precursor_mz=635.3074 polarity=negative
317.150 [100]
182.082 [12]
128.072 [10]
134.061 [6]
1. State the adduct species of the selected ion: [2M-H]-
2. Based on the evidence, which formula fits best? C17H22N2O4
3. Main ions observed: 317.150 C17H21N2O4-, 182.082 C9H12NO3-, 134.061 C8H8NO-, 128.072 C6H10NO2-
4. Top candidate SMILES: Cc1ccccc1C(=O)NCCC(=O)N1CCC(C(=O)O)CC1
5. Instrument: Bruker timsTOF Pro 2
6. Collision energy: stepped 20/40/60 eV
7. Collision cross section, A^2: 249.4
